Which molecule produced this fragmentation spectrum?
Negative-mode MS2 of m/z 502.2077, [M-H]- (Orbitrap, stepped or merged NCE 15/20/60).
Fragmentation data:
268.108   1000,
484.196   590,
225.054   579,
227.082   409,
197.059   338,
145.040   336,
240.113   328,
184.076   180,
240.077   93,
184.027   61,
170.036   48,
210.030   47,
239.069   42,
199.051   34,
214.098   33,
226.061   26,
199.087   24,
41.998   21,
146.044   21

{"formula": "C27H29N5O5", "class": "Diazanaphthalenes / Benzodiazines", "smiles": "CC(C)C1(O)NC(=O)C(CC2(O)c3ccccc3N3C(=O)C(C)(C)NC32)n2c1nc1ccccc1c2=O", "name": "Scequinadoline I"}
